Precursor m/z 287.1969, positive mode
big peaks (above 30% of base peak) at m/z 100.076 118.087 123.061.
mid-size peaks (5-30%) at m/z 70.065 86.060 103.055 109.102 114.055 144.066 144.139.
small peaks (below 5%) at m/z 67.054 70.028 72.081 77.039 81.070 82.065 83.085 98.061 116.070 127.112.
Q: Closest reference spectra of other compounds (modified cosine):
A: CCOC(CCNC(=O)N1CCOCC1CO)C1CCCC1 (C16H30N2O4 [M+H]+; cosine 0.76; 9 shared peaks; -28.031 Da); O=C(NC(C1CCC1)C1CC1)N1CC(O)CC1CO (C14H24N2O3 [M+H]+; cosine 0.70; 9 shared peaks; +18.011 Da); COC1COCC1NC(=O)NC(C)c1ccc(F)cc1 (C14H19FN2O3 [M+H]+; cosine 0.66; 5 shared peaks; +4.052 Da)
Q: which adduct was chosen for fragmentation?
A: [M+H]+
Q: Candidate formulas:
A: C14H26N2O4 (+1.3 ppm), C17H25F3 (-4.2 ppm), C12H23FN6O (-7.4 ppm), C14H26F4O (-8.2 ppm); 8 CHNOPSFCl formulas within 10 ppm
Q: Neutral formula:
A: C14H26N2O4
Q: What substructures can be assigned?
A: alcohol; urea; morpholine
Q: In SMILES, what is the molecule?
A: CC1(C)CCC(CNC(=O)N2CCOCC2CO)OC1
Q: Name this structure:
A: (3R)-N-[(5,5-dimethyloxan-2-yl)methyl]-3-(hydroxymethyl)morpholine-4-carboxamide
Q: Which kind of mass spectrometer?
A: Bruker timsTOF Pro 2
Q: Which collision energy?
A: 40 eV
Q: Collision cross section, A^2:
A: 170.9
